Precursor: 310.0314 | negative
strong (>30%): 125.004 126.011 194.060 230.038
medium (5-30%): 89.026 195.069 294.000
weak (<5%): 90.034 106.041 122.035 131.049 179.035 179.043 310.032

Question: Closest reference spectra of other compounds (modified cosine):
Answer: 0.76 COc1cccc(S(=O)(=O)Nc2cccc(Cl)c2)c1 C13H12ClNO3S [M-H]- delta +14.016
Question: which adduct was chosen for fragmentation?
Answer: [M-H]-
Question: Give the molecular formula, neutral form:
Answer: C14H14ClNO3S
Question: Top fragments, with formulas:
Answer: 294.000 C13H9ClNO3S-, 126.011 C6H5ClN-
Question: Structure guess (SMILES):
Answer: COc1ccc(C)cc1S(=O)(=O)Nc1ccccc1Cl
Question: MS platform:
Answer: Bruker timsTOF Pro 2
Question: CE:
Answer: 40 eV
Question: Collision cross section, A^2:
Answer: 165.4
